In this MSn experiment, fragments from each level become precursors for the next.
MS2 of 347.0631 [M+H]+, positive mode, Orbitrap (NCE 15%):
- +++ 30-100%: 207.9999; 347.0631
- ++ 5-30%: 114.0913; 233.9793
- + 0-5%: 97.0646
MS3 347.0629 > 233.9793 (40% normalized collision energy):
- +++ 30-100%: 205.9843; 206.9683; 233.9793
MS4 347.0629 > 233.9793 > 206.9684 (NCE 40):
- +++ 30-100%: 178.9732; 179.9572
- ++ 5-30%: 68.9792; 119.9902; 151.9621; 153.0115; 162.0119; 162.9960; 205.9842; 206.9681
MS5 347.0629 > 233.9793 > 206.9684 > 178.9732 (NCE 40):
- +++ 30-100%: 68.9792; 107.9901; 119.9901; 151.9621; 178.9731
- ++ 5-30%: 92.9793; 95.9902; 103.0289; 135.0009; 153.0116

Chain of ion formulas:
C15H15N4O2S2+ -(C6H11NO)-> C9H4N3OS2+ -(CHN)-> C8H3N2OS2+ -(CO)-> C7H3N2S2+
- So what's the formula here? C15H14N4O2S2
- Report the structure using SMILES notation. C=CC1OCCC1NC(=O)Nc1nc2ccc3scnc3c2s1
